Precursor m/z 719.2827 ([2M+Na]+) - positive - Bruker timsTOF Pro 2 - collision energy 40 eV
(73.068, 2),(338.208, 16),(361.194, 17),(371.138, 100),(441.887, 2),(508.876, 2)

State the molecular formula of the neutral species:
C18H21FN2O4
Determine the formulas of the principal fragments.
371.138 C18H21FN2NaO4+
Degrees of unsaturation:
9
